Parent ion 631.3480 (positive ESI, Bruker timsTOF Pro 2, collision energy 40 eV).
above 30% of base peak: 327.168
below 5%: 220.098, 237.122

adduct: [2M+Na]+
neutral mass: 304.1787
formula: C17H24N2O3
precursor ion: C34H48N4NaO6+
smiles: O(C1CCCC1)C(CC)C(=O)Nc1cc(C(N)=O)ccc1C
